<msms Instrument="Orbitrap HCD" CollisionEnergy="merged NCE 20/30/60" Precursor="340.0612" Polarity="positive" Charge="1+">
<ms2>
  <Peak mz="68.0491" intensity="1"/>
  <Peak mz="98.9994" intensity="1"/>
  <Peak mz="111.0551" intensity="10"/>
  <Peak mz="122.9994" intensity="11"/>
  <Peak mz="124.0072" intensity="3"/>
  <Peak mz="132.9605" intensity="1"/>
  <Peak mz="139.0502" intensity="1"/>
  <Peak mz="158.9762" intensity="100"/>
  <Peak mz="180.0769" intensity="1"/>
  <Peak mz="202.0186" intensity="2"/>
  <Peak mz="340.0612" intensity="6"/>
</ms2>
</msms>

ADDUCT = [M+H]+
FORMULA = C15H15Cl2N3O2
SMILES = N(CC)(Cc1ccc(Cl)c(Cl)c1)C(=O)c1ccnc(OC)n1
